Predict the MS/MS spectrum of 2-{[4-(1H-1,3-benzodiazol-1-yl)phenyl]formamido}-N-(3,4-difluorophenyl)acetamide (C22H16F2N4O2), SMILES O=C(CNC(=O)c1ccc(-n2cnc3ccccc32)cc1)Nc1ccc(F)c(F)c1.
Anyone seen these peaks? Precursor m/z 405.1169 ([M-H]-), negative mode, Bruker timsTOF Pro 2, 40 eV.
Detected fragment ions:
+++ (over 30%): 276.079,232.088,193.077,128.032
++ (5 to 30%): 248.084,231.082,211.033,183.037,117.046
CCS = 204.1
